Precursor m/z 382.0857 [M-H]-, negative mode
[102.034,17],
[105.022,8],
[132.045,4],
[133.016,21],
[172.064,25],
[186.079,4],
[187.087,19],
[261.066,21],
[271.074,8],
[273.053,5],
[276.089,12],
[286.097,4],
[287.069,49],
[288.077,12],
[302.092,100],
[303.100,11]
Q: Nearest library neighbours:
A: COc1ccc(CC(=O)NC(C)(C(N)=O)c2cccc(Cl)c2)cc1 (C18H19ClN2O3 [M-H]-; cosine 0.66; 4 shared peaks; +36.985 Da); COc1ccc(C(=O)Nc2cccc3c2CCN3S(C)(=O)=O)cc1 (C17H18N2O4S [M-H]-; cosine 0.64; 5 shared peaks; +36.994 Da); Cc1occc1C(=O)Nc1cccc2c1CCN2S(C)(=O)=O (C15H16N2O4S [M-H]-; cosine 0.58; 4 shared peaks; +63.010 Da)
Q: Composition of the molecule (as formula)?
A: C19H17N3O4S
Q: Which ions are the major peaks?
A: 187.087 C11H11N2O-; 132.045 C8H6NO-; 102.034 C7H4N-
Q: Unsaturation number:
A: 13
Q: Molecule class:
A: Quinolines and derivatives / Quinolones and derivatives
Q: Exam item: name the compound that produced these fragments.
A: NI-57
Q: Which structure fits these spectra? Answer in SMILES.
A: COc1cc(C#N)ccc1S(=O)(=O)Nc1ccc2c(c1)cc(C)c(=O)n2C
Q: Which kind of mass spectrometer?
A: Orbitrap ID-X
Q: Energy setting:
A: NCE 60
